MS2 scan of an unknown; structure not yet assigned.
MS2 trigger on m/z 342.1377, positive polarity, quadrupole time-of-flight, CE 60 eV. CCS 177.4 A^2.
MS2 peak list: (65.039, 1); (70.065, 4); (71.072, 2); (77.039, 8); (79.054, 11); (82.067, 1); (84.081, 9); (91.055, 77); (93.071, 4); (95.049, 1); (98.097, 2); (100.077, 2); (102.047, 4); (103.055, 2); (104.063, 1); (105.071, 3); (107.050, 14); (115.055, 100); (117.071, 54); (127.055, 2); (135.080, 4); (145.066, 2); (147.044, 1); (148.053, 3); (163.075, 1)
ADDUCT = [M+H]+
PRECURSOR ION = C16H24NO5S+
FRAGMENTS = 135.080 C9H11O+, 117.071 C9H9+, 115.055 C9H7+, 102.047 C8H6+, 84.081 C5H10N+, 79.054 C6H7+, 77.039 C6H5+, 70.065 C4H8N+
DIAGNOSTIC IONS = 77.039 = phenyl
FORMULA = C16H23NO5S
RDBE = 6
GROUPS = carboxylic acid; sulfonamide; benzene ring; morpholine
NAME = 2-{4-[(2,3-dimethylmorpholin-4-yl)sulfonyl]phenyl}-2-methylpropanoic acid
SMILES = C1COC(C)C(C)N1S(=O)(=O)c1ccc(C(C)(C)C(=O)O)cc1
